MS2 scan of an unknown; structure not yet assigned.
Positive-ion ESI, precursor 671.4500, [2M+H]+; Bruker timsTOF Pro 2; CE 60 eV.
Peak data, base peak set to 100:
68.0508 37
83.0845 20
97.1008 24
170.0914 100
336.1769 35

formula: C18H29N3O3
groups: amide; alcohol; pyrrolidine
smiles: CCCCC1CCC(C(=O)N2CC(O)CC2c2nnc(C)o2)CC1
